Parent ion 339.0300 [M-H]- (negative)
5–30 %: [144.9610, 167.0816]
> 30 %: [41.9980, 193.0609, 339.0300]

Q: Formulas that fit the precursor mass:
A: C8H15F2O10P (+0.5 ppm), C10H13FN2O8S (-1.1 ppm), C15H14Cl2N2O3 (-2.6 ppm), C7H19ClFN4O2PS2 (+3.9 ppm), C16H8F4O4 (+4.1 ppm); 67 CHNOPSFCl formulas within 5 ppm
Q: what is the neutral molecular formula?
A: C15H14Cl2N2O3
Q: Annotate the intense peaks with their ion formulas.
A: 193.0609 C9H9N2O3-; 144.9610 C6H3Cl2-; 41.9980 CNO-
Q: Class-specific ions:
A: 41.9980 = cyanate
Q: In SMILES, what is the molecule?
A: O=C(NCCCNC(=O)c1cc(Cl)ccc1Cl)c1ccco1
Q: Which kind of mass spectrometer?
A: Orbitrap ID-X
Q: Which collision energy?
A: NCE 20%
